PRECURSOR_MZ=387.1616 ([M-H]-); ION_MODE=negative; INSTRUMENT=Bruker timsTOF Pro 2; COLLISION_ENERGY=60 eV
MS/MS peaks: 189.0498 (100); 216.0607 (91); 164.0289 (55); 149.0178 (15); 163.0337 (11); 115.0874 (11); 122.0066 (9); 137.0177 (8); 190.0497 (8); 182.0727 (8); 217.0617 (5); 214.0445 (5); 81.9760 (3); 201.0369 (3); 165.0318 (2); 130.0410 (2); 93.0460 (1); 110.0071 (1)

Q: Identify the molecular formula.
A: C18H24N6O2S
Q: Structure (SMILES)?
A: CCCC(NC(N)=O)C(=O)N1CC2C(C1)C2Nc1ncnc2scc(C)c12
